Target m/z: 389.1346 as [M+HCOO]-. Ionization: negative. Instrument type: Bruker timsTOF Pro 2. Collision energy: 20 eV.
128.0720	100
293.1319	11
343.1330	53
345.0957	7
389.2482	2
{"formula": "C16H22F2N2O2S", "precursor_ion": "C17H23F2N2O4S-", "name": "4-{[(1-{4-[(difluoromethyl)sulfanyl]phenyl}ethyl)amino]methyl}oxane-4-carboxamide", "smiles": "CC(NCC1(C(N)=O)CCOCC1)c1ccc(SC(F)F)cc1"}
